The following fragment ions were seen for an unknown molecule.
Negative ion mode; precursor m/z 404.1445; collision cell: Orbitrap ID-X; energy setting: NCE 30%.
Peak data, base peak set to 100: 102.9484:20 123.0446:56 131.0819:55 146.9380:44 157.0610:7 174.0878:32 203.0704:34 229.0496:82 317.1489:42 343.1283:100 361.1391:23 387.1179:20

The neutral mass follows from [M-H]- as 404.1445 + 1.0073 = 405.1518 Da.
Candidates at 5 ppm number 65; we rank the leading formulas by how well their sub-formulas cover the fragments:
C19H23N3O7 -4.5 ppm, 88%
C14H24ClN7O5 -2.4 ppm, 67%
C10H22F3N9O3S -0.2 ppm, 60%
C11H26F2N7O3PS -1.4 ppm, 60%
C15H24F5N3O2S +2.1 ppm, 60%
Formula C19H23N3O7 matches the most product ion signal (-4.5 ppm, 10 rings plus double bonds).
Fragment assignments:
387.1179 C19H19N2O7-, loss of ammonia (H3N)
361.1391 C18H21N2O6-, loss of isocyanic acid (CHNO)
343.1283 C18H19N2O5-, loss of CH3NO2
317.1489 C17H21N2O4-, loss of C2HNO3
229.0496 C13H9O4-, loss of C6H13N3O3
203.0704 C12H11O3-, loss of C7H11N3O4
174.0878 C6H12N3O3-, loss of C13H10O4
157.0610 C6H9N2O3-, loss of C13H13NO4
131.0819 C5H11N2O2-, loss of C14H11NO5
Give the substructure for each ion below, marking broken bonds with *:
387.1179 *C(=O)NCCCC(NC(=O)Cc1c(C)c2c(O)cc(C)cc2oc1=O)C(=O)O
361.1391 *NCCCC(NC(=O)Cc1c(C)c2c(O)cc(C)cc2oc1=O)C(=O)O
317.1489 *NCCCC(*)NC(=O)Cc1c(C)c2c(O)cc(C)cc2oc1=O
229.0496 *C(=O)Cc1c(C)c2c(O)cc(C)cc2oc1=O
Which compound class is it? Carboxylic acids and derivatives / Amino acids, peptides, and analogues
Spectrum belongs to EiM07-28518 (C19H23N3O7); structure given as Cc1cc(O)c2c(C)c(CC(=O)NC(CCCNC(N)=O)C(=O)O)c(=O)oc2c1.
